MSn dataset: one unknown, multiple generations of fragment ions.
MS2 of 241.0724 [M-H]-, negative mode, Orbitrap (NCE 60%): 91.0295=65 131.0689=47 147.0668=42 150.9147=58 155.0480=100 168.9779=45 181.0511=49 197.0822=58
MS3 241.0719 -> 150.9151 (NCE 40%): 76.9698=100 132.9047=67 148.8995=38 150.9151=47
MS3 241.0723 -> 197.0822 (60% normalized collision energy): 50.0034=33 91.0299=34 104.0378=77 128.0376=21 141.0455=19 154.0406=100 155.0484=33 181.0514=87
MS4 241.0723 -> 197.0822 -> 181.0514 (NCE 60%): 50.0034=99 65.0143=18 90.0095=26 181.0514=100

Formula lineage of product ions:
C12H9N4O2- -(CO2)-> C11H9N4- -(CH4)-> C10H5N4-
FORMULA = C12H10N4O2
SMILES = Cn1cc(-c2cn3ccc(C(=O)O)cc3n2)cn1
